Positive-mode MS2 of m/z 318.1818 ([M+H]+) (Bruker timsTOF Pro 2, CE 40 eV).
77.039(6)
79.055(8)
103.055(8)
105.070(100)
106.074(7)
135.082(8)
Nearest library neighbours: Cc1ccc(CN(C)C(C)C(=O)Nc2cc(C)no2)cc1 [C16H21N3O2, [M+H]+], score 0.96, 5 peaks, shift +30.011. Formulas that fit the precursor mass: C17H23N3O3 (+1.8 ppm), C17H26ClF2N (+7.4 ppm), C14H27N3O3S (-8.8 ppm); 22 CHNOPSFCl formulas within 10 ppm. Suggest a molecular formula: C17H23N3O3. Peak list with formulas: 135.082 C9H11O+; 105.070 C8H9+; 103.055 C8H7+; 79.055 C6H7+; 77.039 C6H5+. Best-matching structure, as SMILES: COCc1cccc(CN2CC(O)C(Oc3cnn(C)c3)C2)c1. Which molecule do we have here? (3R,4R)-1-{[3-(methoxymethyl)phenyl]methyl}-4-[(1-methyl-1H-pyrazol-4-yl)oxy]pyrrolidin-3-ol.
